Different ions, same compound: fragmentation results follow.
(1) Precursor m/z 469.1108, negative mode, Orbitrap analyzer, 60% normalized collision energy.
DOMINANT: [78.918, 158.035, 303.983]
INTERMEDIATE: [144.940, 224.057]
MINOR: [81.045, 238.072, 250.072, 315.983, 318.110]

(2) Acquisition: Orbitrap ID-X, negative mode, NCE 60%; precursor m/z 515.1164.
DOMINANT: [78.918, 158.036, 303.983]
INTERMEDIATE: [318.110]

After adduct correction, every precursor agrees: 470.1181 from 469.1108 as [M-H]-; 470.1182 from 515.1164 as [M+HCOO]-.
1. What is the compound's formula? C20H23BrN8O
2. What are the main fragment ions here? from the [M-H]- precursor, 318.110 C16H12N7O-; 303.983 C11H7BrN5O-; 81.045 C4H5N2-; 78.918 Br-
3. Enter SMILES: O=C(Nc1cccc(Nc2ncc(Br)c(NCCc3cnc[nH]3)n2)c1)N1CCCC1
